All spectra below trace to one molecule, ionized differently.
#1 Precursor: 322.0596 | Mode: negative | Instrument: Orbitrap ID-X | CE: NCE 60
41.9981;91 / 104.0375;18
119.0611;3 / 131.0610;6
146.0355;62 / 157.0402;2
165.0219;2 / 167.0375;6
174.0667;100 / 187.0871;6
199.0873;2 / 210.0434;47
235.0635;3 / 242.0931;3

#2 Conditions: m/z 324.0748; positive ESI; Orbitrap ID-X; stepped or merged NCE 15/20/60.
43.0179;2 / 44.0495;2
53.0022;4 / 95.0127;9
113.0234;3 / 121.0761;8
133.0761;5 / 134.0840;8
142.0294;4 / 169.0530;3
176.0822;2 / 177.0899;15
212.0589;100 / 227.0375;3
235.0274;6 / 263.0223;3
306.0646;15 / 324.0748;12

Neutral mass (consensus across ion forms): 323.0669 from 322.0596 as [M-H]-; 323.0675 from 324.0748 as [M+H]+
1. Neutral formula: C14H14ClN3O4
2. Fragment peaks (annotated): from the [M-H]- precursor, 210.0434 C9H9ClN3O-, 174.0667 C9H8N3O-, 146.0355 C7H4N3O-, 104.0375 C6H4N2-, 41.9981 CNO-
3. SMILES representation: O=C1NCCN1c1cc(NC(=O)C2(C(=O)O)CC2)ccc1Cl
